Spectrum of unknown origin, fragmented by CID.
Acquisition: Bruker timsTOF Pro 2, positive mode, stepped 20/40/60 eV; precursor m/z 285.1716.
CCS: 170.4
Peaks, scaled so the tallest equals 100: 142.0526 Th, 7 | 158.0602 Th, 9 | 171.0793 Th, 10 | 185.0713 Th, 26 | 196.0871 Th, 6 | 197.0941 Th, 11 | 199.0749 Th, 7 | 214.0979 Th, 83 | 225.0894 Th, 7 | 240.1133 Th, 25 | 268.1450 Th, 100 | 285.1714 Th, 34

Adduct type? [M+H]+. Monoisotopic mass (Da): 284.1637. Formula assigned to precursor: C16H21N4O+. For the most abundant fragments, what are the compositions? 268.1450 C16H18N3O+; 240.1133 C14H14N3O+; 225.0894 C13H11N3O+; 214.0979 C12H12N3O+; 199.0749 C11H9N3O+; 196.0871 C12H10N3+; 185.0713 C11H9N2O+; 142.0526 C9H6N2+. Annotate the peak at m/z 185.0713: C11H9N2O+. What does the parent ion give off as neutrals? H3N (ammonia) to 268.1450. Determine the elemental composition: C16H20N4O. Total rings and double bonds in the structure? 9. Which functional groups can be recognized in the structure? methoxy; primary amine; aniline nitrogen; benzene ring; piperidine; pyrimidine. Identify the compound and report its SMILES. COc1ccc(-c2ccnc(N3CCC(N)CC3)n2)cc1. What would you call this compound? 1-[4-(4-methoxyphenyl)pyrimidin-2-yl]piperidin-4-amine.
